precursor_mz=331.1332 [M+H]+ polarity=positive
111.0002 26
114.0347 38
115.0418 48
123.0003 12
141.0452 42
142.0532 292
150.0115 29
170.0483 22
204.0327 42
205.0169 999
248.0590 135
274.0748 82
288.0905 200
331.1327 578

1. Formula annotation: C17H19ClN4O
2. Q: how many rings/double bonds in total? 10
3. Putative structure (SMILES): O=C(c1ccn(-c2cccc(Cl)c2)n1)N1CCN(C2CC2)CC1
4. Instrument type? Bruker timsTOF Pro 2
5. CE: stepped 20/40/60 eV
